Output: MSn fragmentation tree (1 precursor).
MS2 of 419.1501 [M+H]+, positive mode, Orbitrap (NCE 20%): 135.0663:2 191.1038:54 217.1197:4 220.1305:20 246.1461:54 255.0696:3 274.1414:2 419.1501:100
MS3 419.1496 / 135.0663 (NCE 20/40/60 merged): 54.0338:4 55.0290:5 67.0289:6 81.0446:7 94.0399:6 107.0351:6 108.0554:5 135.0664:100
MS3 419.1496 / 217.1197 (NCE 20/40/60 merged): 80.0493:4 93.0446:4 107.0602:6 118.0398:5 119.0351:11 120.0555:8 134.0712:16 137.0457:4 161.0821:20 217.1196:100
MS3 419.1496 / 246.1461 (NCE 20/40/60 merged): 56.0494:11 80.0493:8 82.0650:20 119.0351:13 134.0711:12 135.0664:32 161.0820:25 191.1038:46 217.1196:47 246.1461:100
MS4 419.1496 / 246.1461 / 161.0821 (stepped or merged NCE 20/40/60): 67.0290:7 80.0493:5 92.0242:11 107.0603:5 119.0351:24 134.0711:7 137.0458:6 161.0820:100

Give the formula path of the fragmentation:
C18H21ClFN8O+, minus C8H8ClFN2O gives C10H13N6+
C18H21ClFN8O+, minus C7H5ClFNO gives C11H16N7+
Q: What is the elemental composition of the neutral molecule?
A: C18H20ClFN8O
Q: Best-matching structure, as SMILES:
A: CCn1nnc2c(N3CCN(CC(=O)Nc4ccc(F)c(Cl)c4)CC3)ncnc21
